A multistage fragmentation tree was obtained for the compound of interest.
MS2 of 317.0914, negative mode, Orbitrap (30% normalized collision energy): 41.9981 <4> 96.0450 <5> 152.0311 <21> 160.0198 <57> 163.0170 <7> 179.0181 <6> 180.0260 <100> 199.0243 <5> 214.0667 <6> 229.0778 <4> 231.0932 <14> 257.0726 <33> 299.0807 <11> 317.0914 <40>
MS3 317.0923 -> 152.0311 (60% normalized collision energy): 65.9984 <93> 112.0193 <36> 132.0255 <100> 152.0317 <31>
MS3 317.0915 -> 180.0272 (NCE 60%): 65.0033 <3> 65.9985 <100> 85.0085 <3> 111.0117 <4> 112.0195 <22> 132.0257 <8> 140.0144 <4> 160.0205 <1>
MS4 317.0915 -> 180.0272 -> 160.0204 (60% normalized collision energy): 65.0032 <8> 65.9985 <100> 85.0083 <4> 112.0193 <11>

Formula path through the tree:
C14H13F4N2O2- -(C6H9F2NO2)-> C8H4F2N-
C14H13F4N2O2- -(C5H9F2NO)-> C9H4F2NO- -(FH)-> C9H3FNO-
Adduct	[M-H]-
Formula	C14H14F4N2O2
Smiles	O=C1CCCC(C(=O)NCc2ccc(F)cc2C(F)(F)F)N1
